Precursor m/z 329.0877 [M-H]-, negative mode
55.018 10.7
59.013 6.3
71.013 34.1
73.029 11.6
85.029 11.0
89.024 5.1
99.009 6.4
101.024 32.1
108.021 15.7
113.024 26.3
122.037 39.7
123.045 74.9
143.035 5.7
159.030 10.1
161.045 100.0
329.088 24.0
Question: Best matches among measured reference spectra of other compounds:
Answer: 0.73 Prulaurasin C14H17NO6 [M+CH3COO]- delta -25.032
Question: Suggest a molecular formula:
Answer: C14H18O9
Question: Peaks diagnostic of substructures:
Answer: 113.024 = hexuronic-acid or hexose ring fragment
Question: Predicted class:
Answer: Organic oxygen compounds > Organooxygen compounds > Carbohydrates and carbohydrate conjugates
Question: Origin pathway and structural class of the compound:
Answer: Shikimates and Phenylpropanoids / Phenolic acids (C6-C1) / Simple phenolic acids
Question: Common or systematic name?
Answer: Phaseoloidin
Question: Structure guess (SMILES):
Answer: OC1C(Oc2ccc(O)cc2CC(=O)O)OC(CO)C(O)C1O
Question: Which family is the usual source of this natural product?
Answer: Fabaceae
Question: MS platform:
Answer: Orbitrap ID-X
Question: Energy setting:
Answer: merged NCE 15/20/60
